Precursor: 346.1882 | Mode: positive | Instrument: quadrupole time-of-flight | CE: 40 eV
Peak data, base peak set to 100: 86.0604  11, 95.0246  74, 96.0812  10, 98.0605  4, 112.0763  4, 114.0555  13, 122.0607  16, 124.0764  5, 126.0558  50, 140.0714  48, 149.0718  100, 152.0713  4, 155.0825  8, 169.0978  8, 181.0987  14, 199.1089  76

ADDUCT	[M+H]+
FORMULA	C17H23N5O3
SMILES	C1(Cn2cc(C(=O)N3CC(N4CC(C(=O)NC)CC4=O)C3)cn2)CC1
